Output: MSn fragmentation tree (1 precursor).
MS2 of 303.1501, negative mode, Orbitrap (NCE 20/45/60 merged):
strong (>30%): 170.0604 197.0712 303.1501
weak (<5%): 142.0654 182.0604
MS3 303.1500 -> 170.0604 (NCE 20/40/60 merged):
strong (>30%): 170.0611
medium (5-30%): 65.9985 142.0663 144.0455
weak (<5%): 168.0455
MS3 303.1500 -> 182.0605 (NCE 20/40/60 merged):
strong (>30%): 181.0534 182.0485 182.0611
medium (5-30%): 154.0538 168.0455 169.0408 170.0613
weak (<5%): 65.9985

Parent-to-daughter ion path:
C20H19N2O- -(C9H11N)-> C11H8NO-
C20H19N2O- -(C8H11N)-> C12H8NO-
Adduct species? [M-H]-. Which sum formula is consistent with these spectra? C20H20N2O. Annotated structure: Cc1ccc(CN2CCc3[nH]c4ccccc4c(=O)c3C2)cc1.
